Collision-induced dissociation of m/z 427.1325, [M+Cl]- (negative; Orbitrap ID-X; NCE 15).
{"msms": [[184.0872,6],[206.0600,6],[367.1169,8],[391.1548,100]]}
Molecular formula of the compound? C25H20N4O. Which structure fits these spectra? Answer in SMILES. Cc1ncc(NC(=O)NC2c3ccccc3-c3ccccc32)c(-c2ccccc2)n1. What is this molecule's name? TrkA-IN-1.
